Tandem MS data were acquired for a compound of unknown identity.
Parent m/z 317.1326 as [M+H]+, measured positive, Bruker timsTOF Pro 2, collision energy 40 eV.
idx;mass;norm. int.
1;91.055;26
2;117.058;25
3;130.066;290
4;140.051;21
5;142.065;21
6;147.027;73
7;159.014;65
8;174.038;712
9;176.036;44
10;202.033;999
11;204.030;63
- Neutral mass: 316.1245
- Any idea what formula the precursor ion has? C17H21N2O2S+
- Main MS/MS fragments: 202.033 C11H8NOS+, 174.038 C10H8NS+, 159.014 C9H5NS+
- Annotate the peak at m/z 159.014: C9H5NS+
- What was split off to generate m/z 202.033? C6H13NO
- Determine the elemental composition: C17H20N2O2S
- Anyone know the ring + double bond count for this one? 9
- Substructure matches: amide, methoxy, benzene ring, thiazole
- SMILES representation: COCCN(C(=O)c1csc(-c2ccc(C)cc2)n1)C1CC1
